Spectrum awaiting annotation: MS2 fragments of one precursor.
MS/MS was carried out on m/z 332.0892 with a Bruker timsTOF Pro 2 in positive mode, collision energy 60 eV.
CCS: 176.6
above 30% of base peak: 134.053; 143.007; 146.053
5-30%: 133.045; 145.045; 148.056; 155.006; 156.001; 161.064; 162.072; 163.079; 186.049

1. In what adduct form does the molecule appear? [M+H]+
2. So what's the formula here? C15H19ClFNO2S
3. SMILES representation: CC(C)SCC(=O)NC1CCOC1c1ccc(Cl)c(F)c1
